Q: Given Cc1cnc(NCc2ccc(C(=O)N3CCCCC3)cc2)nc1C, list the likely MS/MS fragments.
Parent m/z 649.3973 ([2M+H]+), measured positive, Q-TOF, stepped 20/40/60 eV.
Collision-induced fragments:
peak_mz|I(rel)|Ion
91.055|0.030|C7H7+
136.087|0.028|C7H10N3+
174.128|0.040|C12H16N+
202.123|0.166|C13H16NO+
325.203|1.000|C19H25N4O+
CCS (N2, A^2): 261.8
